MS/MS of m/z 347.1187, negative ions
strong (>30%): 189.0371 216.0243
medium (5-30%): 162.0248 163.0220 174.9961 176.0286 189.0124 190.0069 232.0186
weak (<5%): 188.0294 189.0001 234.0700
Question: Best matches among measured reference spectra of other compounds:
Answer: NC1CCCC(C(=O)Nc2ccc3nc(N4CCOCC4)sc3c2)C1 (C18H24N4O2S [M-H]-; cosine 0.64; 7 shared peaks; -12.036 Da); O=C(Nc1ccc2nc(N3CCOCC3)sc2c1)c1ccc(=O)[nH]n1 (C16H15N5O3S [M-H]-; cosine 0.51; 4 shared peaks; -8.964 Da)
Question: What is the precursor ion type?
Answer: [M-H]-
Question: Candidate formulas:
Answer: C16H20N4O3S (+1.0 ppm), C13H27ClF2N2S2 (-3.6 ppm), C22H21O2P (-5.6 ppm), C8H16F4N8O3 (-6.2 ppm); 86 CHNOPSFCl formulas within 10 ppm
Question: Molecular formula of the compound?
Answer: C16H20N4O3S
Question: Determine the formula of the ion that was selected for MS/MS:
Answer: C16H19N4O3S-
Question: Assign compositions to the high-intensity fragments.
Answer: 216.0243 C10H6N3OS-; 190.0069 C8H4N3OS-; 189.0124 C9H5N2OS-; 176.0286 C8H6N3S-; 174.9961 C8H3N2OS-
Question: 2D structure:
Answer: C1CN(c2nc3ccc(NC(=O)C(C)NC(C)=O)cc3s2)CCO1
Question: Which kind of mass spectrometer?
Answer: Bruker timsTOF Pro 2
Question: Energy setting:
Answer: 60 eV
Question: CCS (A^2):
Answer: 194.1
